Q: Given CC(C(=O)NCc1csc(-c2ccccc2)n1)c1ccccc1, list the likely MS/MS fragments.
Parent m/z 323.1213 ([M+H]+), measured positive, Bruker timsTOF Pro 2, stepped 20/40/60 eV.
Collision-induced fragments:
**abundant (>30%)** 323.1218 [C19H19N2OS+], 174.0382 [C10H8NS+], 105.0707 [C8H9+]
**less abundant (5-30%)** 191.0646 [C10H11N2S+], 104.0506 [C7H6N+], 103.0552 [C8H7+], 79.0551 [C6H7+], 77.0395 [C6H5+]
